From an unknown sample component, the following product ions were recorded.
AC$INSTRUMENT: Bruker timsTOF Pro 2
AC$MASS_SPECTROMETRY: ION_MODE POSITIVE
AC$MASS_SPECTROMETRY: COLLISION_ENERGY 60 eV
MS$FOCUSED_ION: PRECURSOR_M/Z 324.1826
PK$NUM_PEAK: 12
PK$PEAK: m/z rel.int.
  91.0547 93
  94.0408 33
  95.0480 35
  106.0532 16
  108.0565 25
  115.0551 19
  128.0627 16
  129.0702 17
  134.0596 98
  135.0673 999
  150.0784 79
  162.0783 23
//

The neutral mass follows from [M+H]+ as 324.1826 - 1.0073 = 323.1753 Da.
Of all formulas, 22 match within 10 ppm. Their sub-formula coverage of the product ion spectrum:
C15H22FN5O2 -1.3 ppm, 100%
C18H21N5O +2.2 ppm, 100%
C16H26N3O2P -2.9 ppm, 100%
C17H26ClN3O -3.5 ppm, 100%
Equal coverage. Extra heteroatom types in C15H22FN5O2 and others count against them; C18H21N5O stands (+2.2 ppm, RDBE 11).
Fragment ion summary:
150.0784 C6H8N5+, loss of C12H14O
135.0673 C6H7N4+, loss of C12H15NO
95.0480 C6H7O+, loss of C12H15N5
91.0547 C7H7+, loss of C11H15N5O
Fragment-to-structure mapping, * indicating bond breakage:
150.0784 *Nc1ccc2nnc(C)n2n1
135.0673 *c1ccc2nnc(C)n2n1
95.0480 *CC1(*)CCOCC1
Annotation: Cc1nnc2ccc(NCC3(c4ccccc4)CCOCC3)nn12, C18H21N5O
